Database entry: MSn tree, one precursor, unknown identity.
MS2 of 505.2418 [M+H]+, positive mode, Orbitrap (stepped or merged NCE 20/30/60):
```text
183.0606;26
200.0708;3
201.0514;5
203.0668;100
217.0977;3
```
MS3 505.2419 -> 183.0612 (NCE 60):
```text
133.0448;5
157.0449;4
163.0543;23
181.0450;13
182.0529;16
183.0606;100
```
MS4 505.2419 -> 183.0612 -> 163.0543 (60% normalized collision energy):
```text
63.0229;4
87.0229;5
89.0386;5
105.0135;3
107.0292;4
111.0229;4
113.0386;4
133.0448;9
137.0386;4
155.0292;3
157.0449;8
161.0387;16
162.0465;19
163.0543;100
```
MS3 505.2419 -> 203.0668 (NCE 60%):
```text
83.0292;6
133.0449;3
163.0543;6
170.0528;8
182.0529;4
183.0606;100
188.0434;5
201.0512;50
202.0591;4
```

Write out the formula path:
C29H31F2N4O2+ -(C16H22N4O2)-> C13H9F2+
- Predicted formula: C29H30F2N4O2
- Which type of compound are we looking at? Diphenylmethanes
- Structure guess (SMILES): NC(CC(=O)N1CCN(C(c2ccc(F)cc2)c2ccc(F)cc2)CC1)C(=O)N1Cc2ccccc2C1
- Can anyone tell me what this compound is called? 1G244
